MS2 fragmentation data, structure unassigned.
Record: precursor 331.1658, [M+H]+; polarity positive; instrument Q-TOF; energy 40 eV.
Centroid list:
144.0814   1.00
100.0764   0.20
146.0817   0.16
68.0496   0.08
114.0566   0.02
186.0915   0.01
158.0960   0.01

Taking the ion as [M+H]+, the neutral mass is 331.1658 - 1.0073 = 330.1585 Da.
Entry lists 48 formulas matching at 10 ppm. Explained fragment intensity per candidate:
C11H22N8O2S -0.4 ppm, 99%
C9H24FN6O4P +1.4 ppm, 100%
C18H22N2O4 +1.7 ppm, 100%
C9H27N6O3PS -5.4 ppm, 100%
C11H19FN8O3 +6.4 ppm, 100%
Fragment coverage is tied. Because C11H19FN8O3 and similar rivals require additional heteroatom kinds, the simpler C18H22N2O4 is chosen (+1.7 ppm; RDBE 9).
What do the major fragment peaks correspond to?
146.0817 C6H12NO3+, loss of C12H11NO
144.0814 C10H10N+, loss of C8H13NO4
100.0764 C5H10NO+, loss of C13H13NO3
68.0496 C4H6N+, loss of C14H17NO4
Each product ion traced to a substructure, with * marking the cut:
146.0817 *N1CC(OC)CC1C(=O)O
144.0814 *Cc1c[nH]c2c(C)cccc12
100.0764 *C1CC(OC)CN1*
This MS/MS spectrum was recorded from COC1CC(C(=O)O)N(C(=O)CCc2c[nH]c3c(C)cccc23)C1, which has the formula C18H22N2O4.
